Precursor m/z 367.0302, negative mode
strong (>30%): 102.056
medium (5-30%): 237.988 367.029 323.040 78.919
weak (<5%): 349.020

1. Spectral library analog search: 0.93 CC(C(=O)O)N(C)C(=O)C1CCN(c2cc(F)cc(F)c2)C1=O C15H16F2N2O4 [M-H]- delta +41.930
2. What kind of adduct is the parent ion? [M-H]-
3. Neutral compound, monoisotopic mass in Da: 368.0372
4. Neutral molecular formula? C15H17BrN2O4
5. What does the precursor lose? H2O (water) to 349.020, CO2 (carbon dioxide) to 323.040
6. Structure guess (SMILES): CC(C(=O)O)N(C)C(=O)C1CCN(c2cccc(Br)c2)C1=O
7. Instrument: Bruker timsTOF Pro 2
8. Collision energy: stepped 20/40/60 eV
9. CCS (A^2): 193.8
